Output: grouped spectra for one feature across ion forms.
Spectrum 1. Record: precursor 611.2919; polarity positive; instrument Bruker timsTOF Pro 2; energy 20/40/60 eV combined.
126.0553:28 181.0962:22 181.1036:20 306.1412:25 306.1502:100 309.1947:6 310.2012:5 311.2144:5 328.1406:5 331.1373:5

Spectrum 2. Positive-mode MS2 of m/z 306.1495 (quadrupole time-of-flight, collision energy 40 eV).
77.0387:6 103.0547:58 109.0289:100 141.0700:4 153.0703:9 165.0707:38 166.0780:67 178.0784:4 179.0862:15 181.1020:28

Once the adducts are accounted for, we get 305.1423 from 611.2919 as [2M+H]+; 305.1422 from 306.1495 as [M+H]+.
{"formula": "C20H19NO2", "fragments": "from the [M+H]+ precursor, 181.1020 C14H13+; 166.0780 C13H10+; 165.0707 C13H9+; 109.0289 C6H5O2+; 103.0547 C8H7+", "smiles": "Cc1ccoc1C(=O)NCC(c1ccccc1)c1ccccc1"}
